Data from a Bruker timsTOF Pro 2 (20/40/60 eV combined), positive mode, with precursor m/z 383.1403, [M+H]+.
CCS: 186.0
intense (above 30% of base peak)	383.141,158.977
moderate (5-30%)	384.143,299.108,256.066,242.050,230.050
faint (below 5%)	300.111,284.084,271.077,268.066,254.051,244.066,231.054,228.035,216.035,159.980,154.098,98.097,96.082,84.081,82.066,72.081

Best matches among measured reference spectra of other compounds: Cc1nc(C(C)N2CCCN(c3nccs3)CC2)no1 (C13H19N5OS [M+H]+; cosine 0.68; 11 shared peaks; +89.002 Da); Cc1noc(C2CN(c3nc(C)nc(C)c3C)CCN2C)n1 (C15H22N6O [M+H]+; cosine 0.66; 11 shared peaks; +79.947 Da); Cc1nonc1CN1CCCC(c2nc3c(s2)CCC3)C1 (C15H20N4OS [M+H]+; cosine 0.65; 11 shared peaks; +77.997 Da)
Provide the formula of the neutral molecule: C18H24Cl2N4O
For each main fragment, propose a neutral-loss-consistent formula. 299.108 C15H21Cl2N2+; 256.066 C13H16Cl2N+; 254.051 C13H14Cl2N+; 244.066 C12H16Cl2N+; 242.050 C12H14Cl2N+; 230.050 C11H14Cl2N+; 158.977 C7H5Cl2+; 84.081 C5H10N+
Connectivity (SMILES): Cc1nc(CN2CCCN(CCCc3c(Cl)cccc3Cl)CC2)no1
